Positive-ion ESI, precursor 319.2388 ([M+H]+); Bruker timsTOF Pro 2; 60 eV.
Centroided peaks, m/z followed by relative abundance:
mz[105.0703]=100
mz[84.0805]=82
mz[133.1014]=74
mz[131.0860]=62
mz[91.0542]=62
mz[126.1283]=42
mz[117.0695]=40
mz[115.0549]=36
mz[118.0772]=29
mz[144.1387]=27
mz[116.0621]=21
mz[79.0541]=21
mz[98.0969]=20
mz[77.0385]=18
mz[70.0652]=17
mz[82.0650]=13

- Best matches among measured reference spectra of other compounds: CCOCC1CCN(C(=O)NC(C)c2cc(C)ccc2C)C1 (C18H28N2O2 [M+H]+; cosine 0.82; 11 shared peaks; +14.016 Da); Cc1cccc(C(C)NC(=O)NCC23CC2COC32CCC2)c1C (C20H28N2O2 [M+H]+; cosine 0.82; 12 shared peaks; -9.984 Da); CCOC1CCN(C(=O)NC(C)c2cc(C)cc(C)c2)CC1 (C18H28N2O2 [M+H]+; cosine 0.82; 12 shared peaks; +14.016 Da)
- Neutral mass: 318.2307
- Empirical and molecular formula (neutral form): C19H30N2O2
- Assign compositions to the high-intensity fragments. 133.1014 C10H13+, 105.0703 C8H9+, 84.0805 C5H10N+
- What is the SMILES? CCC1(CO)CCN(C(=O)NCCc2c(C)cccc2C)CC1
